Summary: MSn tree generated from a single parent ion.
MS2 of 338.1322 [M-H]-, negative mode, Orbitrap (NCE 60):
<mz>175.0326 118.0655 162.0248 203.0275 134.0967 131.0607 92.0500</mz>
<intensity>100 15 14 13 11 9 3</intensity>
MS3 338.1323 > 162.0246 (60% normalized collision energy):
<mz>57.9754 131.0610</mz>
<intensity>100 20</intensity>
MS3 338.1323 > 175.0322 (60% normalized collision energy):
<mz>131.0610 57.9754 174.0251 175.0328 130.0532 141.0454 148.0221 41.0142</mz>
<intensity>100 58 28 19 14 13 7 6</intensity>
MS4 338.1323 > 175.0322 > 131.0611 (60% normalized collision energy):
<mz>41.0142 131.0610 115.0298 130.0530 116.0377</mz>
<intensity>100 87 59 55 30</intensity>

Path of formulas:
C19H20N3OS- -(C11H14NO)-> C8H6N2S-
C19H20N3OS- -(C10H13NO)-> C9H7N2S- -(CS)-> C8H7N2-
- Neutral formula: C19H21N3OS
- Identify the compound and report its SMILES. Cc1cccc2[nH]c(SCC(=O)N(c3ccccc3)C(C)C)nc12
